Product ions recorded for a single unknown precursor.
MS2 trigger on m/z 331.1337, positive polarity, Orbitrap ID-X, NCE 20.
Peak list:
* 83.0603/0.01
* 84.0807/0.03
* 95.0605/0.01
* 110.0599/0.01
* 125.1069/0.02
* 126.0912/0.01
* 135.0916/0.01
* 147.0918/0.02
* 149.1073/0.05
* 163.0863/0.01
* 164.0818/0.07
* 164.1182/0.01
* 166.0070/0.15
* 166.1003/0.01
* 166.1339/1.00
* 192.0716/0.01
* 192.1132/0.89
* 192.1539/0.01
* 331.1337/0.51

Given [M+H]+, one obtains M = 331.1337 - 1.0073 = 330.1264 Da.
With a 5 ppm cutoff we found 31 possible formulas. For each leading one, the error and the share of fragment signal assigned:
C15H18N6OS +0.4 ppm, 100%
C13H20FN4O3P +2.2 ppm, 100%
C12H19FN6O2S -3.0 ppm, 100%
C13H23N4O2PS -4.6 ppm, 100%
Candidate C15H18N6OS preferred (+0.4 ppm, RDBE 10); candidates such as C13H20FN4O3P achieve the same coverage only with more heteroatom kinds.
Formulas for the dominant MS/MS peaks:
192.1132 C10H14N3O+, loss of C5H5N3S
166.1339 C9H16N3+, loss of C6H3N3OS
166.0070 C6H4N3OS+, loss of C9H15N3
164.0818 C8H10N3O+, loss of C7H9N3S
149.1073 C9H13N2+, loss of C6H6N4OS
Verdict: Cc1nsc(NC(=O)N2CCC(c3cnn(C)c3)CC2)c1C#N (formula C15H18N6OS).
